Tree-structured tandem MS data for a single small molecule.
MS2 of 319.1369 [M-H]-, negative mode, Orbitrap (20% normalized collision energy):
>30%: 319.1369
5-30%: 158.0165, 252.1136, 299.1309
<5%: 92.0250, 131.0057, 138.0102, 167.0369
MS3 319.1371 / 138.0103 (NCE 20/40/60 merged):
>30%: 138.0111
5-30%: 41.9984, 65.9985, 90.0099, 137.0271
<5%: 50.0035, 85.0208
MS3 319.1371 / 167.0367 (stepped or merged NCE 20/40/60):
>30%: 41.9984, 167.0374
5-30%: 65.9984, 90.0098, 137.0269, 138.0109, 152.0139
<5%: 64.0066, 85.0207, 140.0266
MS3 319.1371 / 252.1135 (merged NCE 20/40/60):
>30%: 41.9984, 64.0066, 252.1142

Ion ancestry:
C16H17F2N4O-, minus C11H16FN gives C5HFN3O-
C16H17F2N4O-, minus CH3F2N gives C15H14N3O-
FORMULA	C16H18F2N4O
SMILES	Cc1ccccc1CC1CN(C(=O)Nc2cnn(C(F)F)c2)C1
